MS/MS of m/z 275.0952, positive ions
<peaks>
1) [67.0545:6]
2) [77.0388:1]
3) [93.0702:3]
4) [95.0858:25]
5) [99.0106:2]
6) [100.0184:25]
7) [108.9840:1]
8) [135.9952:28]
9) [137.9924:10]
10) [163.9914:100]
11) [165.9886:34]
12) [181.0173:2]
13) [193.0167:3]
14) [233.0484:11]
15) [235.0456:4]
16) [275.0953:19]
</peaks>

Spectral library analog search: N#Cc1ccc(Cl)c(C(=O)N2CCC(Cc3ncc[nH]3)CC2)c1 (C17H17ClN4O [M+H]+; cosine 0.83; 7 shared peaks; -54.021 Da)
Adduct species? [M+H]+
Formula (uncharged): C15H15ClN2O
Which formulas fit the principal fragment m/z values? 163.9914 C8H3ClNO+; 135.9952 C7H3ClN+; 100.0184 C7H2N+
Best-matching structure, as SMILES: N#Cc1ccc(Cl)c(C(=O)N2CCCC2C2CC2)c1
Instrument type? Bruker timsTOF Pro 2
Collision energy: stepped 20/40/60 eV
CCS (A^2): 161.9
